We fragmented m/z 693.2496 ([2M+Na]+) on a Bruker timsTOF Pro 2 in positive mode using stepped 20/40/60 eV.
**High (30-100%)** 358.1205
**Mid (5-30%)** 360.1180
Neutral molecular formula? C16H21N3O3S
